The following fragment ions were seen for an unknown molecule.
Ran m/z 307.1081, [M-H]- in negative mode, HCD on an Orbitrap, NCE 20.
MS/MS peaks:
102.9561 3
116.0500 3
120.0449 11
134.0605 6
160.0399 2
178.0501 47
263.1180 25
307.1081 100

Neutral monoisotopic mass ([M-H]-): 307.1081 + 1.0073 = 308.1154 Da
The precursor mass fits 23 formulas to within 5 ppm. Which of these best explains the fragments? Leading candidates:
C6H16F4N8S -0.3 ppm, 51%
C8H14F2N8O3 -1.0 ppm, 69%
C18H16N2O3 -2.3 ppm, 97%
C9H18FN6O3P -2.7 ppm, 97%
Equal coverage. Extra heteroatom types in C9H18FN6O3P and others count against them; C18H16N2O3 stands (-2.3 ppm, RDBE 12).
Reading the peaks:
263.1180 C17H15N2O-, loss of carbon dioxide (CO2)
178.0501 C9H8NO3-, loss of C9H7N
134.0605 C8H8NO-, loss of C10H7NO2
120.0449 C7H6NO-, loss of C11H9NO2
Substructure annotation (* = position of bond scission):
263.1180 *C(Cc1c[nH]c2ccccc12)NC(=O)c1ccccc1
178.0501 *C(NC(=O)c1ccccc1)C(=O)O
134.0605 *C(*)NC(=O)c1ccccc1
120.0449 *NC(=O)c1ccccc1
Chemical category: Benzenoids > Benzene and substituted derivatives
The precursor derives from N-benzoyltryptophan (C18H16N2O3), SMILES O=C(NC(Cc1c[nH]c2ccccc12)C(=O)O)c1ccccc1.
